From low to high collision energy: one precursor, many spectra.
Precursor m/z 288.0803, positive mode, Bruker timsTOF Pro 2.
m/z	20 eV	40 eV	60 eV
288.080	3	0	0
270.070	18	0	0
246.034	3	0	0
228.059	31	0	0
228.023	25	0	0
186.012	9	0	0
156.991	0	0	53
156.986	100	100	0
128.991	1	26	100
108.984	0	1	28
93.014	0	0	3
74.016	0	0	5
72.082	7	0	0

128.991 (C6H3ClF+) becomes the base peak at high energy, while 156.986 (C7H3ClFO+) holds that role at low energy.
Q: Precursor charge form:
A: [M+H]+
Q: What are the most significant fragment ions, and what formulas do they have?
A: 270.070 C13H14ClFNO2+, 228.059 C11H12ClFNO+, 228.023 C10H8ClFNO2+, 156.986 C7H3ClFO+, 128.991 C6H3ClF+, 108.984 C6H2Cl+
Q: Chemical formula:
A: C13H15ClFNO3
Q: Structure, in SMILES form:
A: CC(C)N(CCC(=O)O)C(=O)c1ccc(Cl)c(F)c1
